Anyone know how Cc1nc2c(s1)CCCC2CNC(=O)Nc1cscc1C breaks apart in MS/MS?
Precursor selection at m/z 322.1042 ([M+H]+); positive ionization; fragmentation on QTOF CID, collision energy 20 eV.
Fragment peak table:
high (> 30 %): m/z 183.0959 [C9H15N2S+], 209.0751 [C10H13N2OS+]
mid (5–30 %): m/z 166.0694 [C9H12NS+], 322.1053 [C15H20N3OS2+]
low (≤ 5 %): m/z 114.0377 [C5H8NS+]
CCS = 174.5
